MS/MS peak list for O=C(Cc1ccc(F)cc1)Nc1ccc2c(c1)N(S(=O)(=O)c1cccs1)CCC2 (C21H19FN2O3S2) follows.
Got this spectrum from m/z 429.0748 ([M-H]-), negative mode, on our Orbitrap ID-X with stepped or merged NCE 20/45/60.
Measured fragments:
82.9955 (int. 575) 109.0452 (int. 199) 135.0244 (int. 84) 146.9572 (int. 402)
171.0555 (int. 100) 173.0711 (int. 1000) 272.0363 (int. 291) 281.1087 (int. 84)
282.1165 (int. 129) 319.0211 (int. 89) 429.0750 (int. 794)
